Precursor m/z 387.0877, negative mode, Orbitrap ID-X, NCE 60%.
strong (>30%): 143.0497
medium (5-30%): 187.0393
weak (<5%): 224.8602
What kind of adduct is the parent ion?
[M-H]-
Anyone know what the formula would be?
C23H16O6
Product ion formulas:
187.0393 C11H7O3-; 143.0497 C10H7O-
Propose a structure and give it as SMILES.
O=C(O)c1cc2ccccc2c(Cc2c(O)c(C(=O)O)cc3ccccc23)c1O
Compound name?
Pamoic acid
